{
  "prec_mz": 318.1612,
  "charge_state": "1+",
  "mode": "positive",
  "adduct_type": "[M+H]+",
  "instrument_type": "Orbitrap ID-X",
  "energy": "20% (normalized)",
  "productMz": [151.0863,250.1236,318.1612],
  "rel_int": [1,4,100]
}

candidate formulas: C17H20FN3O2 (-0.1 ppm), C9H22ClF2N7O (-1.0 ppm), C14H24ClF4N (+1.8 ppm), C10H20FN9S (-2.3 ppm), C14H21F2N3O3 (-3.7 ppm); 15 CHNOPSFCl formulas within 5 ppm
formula: C17H20FN3O2
smiles: Cn1c(N2CCC(c3cccc(F)c3)CC2)cc(=O)n(C)c1=O
